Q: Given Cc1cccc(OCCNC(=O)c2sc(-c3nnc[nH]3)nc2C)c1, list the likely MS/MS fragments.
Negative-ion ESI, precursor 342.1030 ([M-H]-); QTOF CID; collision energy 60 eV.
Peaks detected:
-----
93.0211 100
106.0432 5
107.0507 34 C7H7O-
165.0242 13 C6H5N4S-
177.0237 7 C7H5N4S-
178.0321 4
190.0194 50 C7H4N5S-
204.0350 20 C8H6N5S-
-----
